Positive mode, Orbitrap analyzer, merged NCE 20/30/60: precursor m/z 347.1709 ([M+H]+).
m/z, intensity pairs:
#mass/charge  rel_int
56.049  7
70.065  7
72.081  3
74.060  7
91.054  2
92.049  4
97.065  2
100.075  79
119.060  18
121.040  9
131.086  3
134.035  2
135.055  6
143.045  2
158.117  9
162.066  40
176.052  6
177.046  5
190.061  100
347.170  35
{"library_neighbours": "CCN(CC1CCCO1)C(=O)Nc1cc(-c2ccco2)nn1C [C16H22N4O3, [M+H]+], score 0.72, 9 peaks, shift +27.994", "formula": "C17H22N4O4", "fragments": "190.061 C9H8N3O2+; 162.066 C8H8N3O+; 100.075 C5H10NO+", "groups": "urea, morpholine, furan, pyrazole", "smiles": "Cn1nc(-c2ccco2)cc1NC(=O)N1CCOC2(CCCOC2)C1"}
